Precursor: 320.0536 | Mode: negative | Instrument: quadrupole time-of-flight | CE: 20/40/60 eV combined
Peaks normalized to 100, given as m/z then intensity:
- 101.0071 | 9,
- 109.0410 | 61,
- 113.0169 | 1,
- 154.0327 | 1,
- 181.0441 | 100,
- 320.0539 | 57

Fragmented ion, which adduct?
[M-H]-
Based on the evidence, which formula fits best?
C14H15N3O2S2
Give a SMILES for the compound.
O=C(Cc1csc(NC(=O)C2CC2)n1)NCc1cccs1
Identify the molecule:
N-[4-({[(thiophen-2-yl)methyl]carbamoyl}methyl)-1,3-thiazol-2-yl]cyclopropanecarboxamide
